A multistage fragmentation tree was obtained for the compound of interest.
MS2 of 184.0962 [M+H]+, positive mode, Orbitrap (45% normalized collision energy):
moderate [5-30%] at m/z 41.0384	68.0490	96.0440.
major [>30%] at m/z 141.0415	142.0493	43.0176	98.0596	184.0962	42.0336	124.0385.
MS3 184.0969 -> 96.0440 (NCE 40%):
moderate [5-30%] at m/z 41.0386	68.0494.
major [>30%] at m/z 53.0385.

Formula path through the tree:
C9H14NO3+ -(C4H8O2)-> C5H6NO+
{"formula": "C9H13NO3", "name": "1-(cyclopropylmethyl)-5-oxopyrrolidine-3-carboxylic acid", "smiles": "O=C(O)C1CC(=O)N(CC2CC2)C1"}
